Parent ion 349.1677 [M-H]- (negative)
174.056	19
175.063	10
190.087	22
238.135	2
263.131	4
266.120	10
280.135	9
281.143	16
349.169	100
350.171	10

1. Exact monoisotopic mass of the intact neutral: 350.1743
2. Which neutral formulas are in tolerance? C14H28Cl2N6 (-0.8 ppm), C20H22N4O2 (+2.0 ppm), C17H28F2O3S (+6.4 ppm); 47 CHNOPSFCl formulas within 10 ppm
3. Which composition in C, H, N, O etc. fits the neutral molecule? C20H22N4O2
4. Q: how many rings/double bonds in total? 12
5. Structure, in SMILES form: CC(C)(C)c1ccc(O)c(NC(=O)c2cccc(Cn3ccnn3)c2)c1
6. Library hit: N-(5-tert-butyl-2-hydroxyphenyl)-3-[(1H-1,2,3-triazol-1-yl)methyl]benzamide
7. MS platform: Bruker timsTOF Pro 2
8. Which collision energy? stepped 20/40/60 eV
